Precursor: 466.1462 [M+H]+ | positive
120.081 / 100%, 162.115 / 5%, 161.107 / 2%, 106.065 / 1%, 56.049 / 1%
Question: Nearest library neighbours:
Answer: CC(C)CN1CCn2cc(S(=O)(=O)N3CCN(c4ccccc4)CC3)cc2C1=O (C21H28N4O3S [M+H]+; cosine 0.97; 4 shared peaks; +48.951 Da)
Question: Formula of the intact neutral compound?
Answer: C21H27N3O5S2
Question: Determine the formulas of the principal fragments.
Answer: 162.115 C10H14N2+, 120.081 C8H10N+
Question: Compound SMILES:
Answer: COc1ccc(N2CCCCS2(=O)=O)cc1S(=O)(=O)N1CCN(c2ccccc2)CC1
Question: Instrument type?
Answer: Orbitrap ID-X
Question: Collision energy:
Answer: NCE 60
